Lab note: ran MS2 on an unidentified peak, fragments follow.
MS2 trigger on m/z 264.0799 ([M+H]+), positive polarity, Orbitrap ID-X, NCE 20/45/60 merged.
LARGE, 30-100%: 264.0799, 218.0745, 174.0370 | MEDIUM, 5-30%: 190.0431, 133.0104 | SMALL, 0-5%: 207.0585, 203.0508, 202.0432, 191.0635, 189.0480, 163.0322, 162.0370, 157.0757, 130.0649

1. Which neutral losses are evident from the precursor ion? CH2O2 (formic acid (or H2O + CO)) to 218.0745, C3H6O2 (C3H6O2 (methyl acetate or propionic acid)) to 190.0431
2. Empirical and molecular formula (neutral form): C12H13N3O2S
3. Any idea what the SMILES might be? O=C(O)CNc1ncnc2sc3c(c12)CCCC3
